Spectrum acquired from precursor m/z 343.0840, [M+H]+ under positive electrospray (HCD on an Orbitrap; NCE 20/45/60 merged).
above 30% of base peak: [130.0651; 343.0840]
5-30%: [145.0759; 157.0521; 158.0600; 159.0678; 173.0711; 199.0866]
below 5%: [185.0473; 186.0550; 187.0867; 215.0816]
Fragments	173.0711 C10H9N2O+; 158.0600 C10H8NO+; 130.0651 C9H8N+
Formula	C18H15ClN2O3
Smiles	O=C(COc1ccc(Cl)cc1)NCc1cccnc1-c1ccco1
